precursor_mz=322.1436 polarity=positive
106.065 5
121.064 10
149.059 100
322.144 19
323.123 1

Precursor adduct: [M+H-H2O]+. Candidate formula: C20H21NO4. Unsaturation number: 11. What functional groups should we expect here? amide, alcohol, benzene ring, furan. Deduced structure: CCOc1ccccc1C(=O)NCC(C)(O)c1cc2ccccc2o1. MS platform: Orbitrap ID-X. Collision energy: NCE 20.
